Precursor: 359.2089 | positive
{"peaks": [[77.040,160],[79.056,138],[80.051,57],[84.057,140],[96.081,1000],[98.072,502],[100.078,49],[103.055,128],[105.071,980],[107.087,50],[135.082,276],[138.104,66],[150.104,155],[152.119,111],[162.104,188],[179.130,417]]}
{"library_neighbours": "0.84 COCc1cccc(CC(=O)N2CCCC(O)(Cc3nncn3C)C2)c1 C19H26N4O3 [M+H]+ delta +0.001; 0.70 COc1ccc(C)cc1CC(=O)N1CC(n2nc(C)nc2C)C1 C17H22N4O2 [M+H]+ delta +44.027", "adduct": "[M+H]+", "neutral_mass": "358.2005", "candidate_formulas": "C16H27FN4O4 (0.0 ppm), C19H26N4O3 (+3.2 ppm), C17H23FN8 (-3.8 ppm), C11H30N6O5S (+5.0 ppm), C14H26F4N4O2 (+6.8 ppm); 44 CHNOPSFCl formulas within 10 ppm", "formula": "C19H26N4O3", "smiles": "COc1ccc(C)cc1CC(=O)N1CCCC(O)(Cc2nncn2C)C1", "instrument": "Bruker timsTOF Pro 2", "collision_energy": "60 eV", "ccs": "180.9"}
